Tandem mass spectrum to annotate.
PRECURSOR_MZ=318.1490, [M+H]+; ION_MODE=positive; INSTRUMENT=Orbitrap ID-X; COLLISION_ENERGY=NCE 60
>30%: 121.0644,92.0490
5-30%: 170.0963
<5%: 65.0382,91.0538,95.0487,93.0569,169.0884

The [M+H]+ assignment implies a neutral mass of 318.1490 - 1.0073 = 317.1417 Da.
There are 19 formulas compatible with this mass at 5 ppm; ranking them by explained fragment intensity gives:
C21H19NO2 +0.5 ppm, 100%
C11H17F2N7O2 +1.7 ppm, 100%
C18H20FNO3 -3.1 ppm, 100%
Rather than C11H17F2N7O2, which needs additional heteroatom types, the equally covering C21H19NO2 is selected (+0.5 ppm, RDBE 13).
Explained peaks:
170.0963 C12H12N+, loss of C9H8O2
121.0644 C8H9O+, loss of C13H11NO; methoxybenzyl
92.0490 C6H6N+, loss of C15H14O2
Putative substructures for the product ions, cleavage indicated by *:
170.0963 *N(c1ccccc1)c1ccccc1
121.0644 *Cc1ccc(OC)cc1
It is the C21H19NO2 compound drawn as COc1ccc(CC(=O)N(c2ccccc2)c2ccccc2)cc1.
